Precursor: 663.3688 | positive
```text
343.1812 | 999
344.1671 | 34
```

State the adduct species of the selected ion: [2M+Na]+. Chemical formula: C18H25FN2O2. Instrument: Bruker timsTOF Pro 2. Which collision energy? 20/40/60 eV combined. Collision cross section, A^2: 262.8.
